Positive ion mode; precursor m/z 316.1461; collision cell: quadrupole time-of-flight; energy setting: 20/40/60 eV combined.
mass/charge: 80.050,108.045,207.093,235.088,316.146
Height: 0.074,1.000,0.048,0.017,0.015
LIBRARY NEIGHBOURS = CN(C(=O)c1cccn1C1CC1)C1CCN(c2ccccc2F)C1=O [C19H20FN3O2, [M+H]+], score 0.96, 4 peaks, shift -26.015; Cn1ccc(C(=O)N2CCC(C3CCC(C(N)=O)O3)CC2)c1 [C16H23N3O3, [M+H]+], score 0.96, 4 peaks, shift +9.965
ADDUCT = [M+H]+
NEUTRAL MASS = 315.1383
FORMULA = C17H18FN3O2
SMILES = CN(C(=O)c1cccn1C)C1CCN(c2ccccc2F)C1=O
